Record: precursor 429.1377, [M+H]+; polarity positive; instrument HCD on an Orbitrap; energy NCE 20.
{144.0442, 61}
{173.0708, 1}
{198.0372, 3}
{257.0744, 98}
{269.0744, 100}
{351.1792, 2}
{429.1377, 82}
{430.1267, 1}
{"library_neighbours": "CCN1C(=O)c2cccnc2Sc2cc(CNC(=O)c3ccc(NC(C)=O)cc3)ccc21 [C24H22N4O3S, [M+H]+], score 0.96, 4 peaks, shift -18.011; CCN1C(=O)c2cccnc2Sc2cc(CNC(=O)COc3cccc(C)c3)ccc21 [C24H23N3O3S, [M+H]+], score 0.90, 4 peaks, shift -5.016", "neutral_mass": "428.1307", "formula": "C24H20N4O2S", "fragments": "269.0744 C15H13N2OS+; 257.0744 C14H13N2OS+; 144.0442 C9H6NO+", "smiles": "CCN1C(=O)c2cccnc2Sc2cc(CNC(=O)c3cccc4[nH]ccc34)ccc21", "name": "N-[(6-ETHYL-5-OXO-5,6-DIHYDROPYRIDO[2,3-B][1,5]BENZOTHIAZEPIN-9-YL)METHYL]-1H-INDOLE-4-CARBOXAMIDE"}
